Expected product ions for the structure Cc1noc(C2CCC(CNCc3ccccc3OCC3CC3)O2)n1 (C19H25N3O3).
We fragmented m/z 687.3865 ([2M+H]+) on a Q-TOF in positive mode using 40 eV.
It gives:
344.1973 100
238.1554 2
161.0958 49
133.0621 3
119.0513 10
119.0469 2
Collision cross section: 248.5
